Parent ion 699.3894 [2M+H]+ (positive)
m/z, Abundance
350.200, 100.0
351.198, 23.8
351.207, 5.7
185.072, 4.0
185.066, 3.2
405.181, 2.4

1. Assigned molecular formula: C20H23N5O
2. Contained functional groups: amide; benzene ring; piperidine; pyrazole
3. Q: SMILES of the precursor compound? Cc1cc(C(=O)N2CCC(c3c[nH]nc3C)CC2)ccc1-n1cccn1
4. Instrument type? Bruker timsTOF Pro 2
5. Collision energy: 40 eV
6. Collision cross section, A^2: 268.6
